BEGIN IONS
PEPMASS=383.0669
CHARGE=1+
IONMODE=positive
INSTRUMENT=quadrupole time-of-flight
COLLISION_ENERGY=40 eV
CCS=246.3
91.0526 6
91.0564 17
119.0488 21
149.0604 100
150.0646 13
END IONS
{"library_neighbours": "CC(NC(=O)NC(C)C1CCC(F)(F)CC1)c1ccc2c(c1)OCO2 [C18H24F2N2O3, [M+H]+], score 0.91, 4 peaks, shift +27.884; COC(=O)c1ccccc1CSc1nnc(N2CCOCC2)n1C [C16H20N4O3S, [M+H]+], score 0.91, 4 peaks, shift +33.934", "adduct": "[M+Na]+", "formula": "C17H16N2O5S", "precursor_ion": "C17H16N2NaO5S+", "fragments": "149.0604 C9H9O2+; 119.0488 C8H7O+", "groups": "sulfonamide, benzene ring", "smiles": "CC(NS(=O)(=O)Cc1noc2ccccc12)c1ccc2c(c1)OCO2"}
